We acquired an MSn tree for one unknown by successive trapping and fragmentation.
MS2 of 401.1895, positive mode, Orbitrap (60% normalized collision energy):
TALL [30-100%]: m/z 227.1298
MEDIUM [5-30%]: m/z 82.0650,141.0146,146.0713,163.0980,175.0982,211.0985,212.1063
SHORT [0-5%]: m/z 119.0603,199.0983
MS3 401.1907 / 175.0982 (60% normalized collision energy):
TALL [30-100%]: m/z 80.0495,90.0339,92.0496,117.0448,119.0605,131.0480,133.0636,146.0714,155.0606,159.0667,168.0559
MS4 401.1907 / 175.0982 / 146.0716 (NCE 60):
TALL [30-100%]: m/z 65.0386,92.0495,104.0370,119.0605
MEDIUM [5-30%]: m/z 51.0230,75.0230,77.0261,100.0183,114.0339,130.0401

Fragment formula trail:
C20H23F2N6O+, minus C11H12F2N2O gives C9H11N4+, minus CH3N gives C8H8N3+
Adduct: [M+H]+
Formula: C20H22F2N6O
Smiles: c12c(CC)c[nH]c1ncnc2N1CCC(N)(CNC(=O)c2ccc(F)cc2F)C1
